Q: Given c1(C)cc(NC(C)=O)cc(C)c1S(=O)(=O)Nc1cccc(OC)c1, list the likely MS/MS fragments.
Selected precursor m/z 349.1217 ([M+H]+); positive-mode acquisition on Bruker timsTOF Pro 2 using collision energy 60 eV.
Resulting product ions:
> 30 % | 123.0688 [C7H9NO+], 120.0816 [C8H10N+], 94.0659 [C6H8N+], 93.0582 [C6H7N+], 77.0396 [C6H5+]
5–30 % | 93.0708, 91.0555 [C7H7+]
CCS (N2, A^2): 181.3
